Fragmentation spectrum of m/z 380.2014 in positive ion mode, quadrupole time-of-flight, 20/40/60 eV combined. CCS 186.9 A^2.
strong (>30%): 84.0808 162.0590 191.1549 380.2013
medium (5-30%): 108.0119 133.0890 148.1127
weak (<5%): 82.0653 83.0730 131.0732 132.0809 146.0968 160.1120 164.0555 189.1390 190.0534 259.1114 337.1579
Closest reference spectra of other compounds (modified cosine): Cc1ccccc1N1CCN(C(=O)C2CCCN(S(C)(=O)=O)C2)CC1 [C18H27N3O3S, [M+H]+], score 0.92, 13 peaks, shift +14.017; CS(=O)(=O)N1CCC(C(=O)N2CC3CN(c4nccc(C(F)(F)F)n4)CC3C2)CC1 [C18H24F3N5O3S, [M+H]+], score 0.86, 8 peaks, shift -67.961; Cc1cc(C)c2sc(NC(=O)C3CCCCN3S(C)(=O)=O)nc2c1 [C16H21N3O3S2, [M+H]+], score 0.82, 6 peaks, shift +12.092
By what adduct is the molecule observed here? [M+H]+
Mass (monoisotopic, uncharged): 379.1930
MolecularFormula: C19H29N3O3S
Precursor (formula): C19H30N3O3S+
Peak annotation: 191.1549 C12H19N2+, 162.0590 C6H12NO2S+, 148.1127 C10H14N+, 133.0890 C9H11N+, 84.0808 C5H10N+
What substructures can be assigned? amide; aniline nitrogen; sulfonamide; benzene ring; piperidine; piperazine
Structure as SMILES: Cc1cccc(N2CCN(C(=O)C3CCCN(S(C)(=O)=O)C3)CC2)c1C
Compound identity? 1-(2,3-dimethylphenyl)-4-(1-methanesulfonylpiperidine-3-carbonyl)piperazine
